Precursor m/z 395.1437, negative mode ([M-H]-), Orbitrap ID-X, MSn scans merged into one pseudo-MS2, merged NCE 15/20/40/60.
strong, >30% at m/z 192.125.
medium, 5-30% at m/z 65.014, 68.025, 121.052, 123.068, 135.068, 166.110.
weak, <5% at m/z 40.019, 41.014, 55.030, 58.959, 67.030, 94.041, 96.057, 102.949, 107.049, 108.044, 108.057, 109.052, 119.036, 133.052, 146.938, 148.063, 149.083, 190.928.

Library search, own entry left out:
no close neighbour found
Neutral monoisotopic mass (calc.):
396.1522
Formula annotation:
C17H19F3N6O2
Formula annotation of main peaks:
192.125 C9H14N5-; 135.068 C6H7N4-; 121.052 C5H5N4-
Identify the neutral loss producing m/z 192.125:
C8H4F3NO2
Unsaturation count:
10
Predicted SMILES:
CN1CCN(c2cc(NC(=O)Nc3ccc(OC(F)(F)F)cc3)ncn2)CC1
